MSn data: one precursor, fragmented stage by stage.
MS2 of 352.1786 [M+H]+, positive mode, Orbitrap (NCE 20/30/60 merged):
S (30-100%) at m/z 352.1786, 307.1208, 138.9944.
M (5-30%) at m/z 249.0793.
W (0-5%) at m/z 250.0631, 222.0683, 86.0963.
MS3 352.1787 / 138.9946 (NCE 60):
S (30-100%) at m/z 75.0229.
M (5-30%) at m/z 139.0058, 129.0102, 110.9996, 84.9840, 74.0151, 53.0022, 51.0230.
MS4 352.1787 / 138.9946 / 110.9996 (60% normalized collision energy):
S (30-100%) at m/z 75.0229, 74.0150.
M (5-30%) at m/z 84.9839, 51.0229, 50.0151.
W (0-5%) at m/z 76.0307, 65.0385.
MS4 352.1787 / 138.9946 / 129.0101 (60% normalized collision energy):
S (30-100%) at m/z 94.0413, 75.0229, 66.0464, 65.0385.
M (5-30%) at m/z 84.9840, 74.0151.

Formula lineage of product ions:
C18H27ClN3O2+, minus C11H23N3O gives C7H4ClO+, minus CO gives C6H4Cl+
1. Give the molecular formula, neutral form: C18H26ClN3O2
2. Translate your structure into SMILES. CN(C)CCCNC(=O)C1CCN(C(=O)c2ccccc2Cl)CC1
